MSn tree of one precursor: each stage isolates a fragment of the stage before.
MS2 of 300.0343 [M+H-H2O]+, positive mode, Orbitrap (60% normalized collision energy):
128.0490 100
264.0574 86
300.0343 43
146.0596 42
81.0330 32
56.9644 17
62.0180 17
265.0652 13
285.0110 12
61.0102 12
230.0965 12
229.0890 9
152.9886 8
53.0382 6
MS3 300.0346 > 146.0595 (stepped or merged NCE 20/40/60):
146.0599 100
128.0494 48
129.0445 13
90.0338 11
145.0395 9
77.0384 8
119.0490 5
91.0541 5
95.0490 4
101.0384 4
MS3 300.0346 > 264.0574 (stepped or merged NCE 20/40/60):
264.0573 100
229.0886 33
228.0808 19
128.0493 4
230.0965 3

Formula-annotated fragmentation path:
C17H12Cl2N+ -(ClH)-> C17H11ClN+
FORMULA	C17H13Cl2NO
SMILES	c1ccc2ccc(CC(O)c3ccc(Cl)c(Cl)c3)nc2c1
NAME	1-(3,4-dichlorophenyl)-2-(2-quinolinyl)ethanol
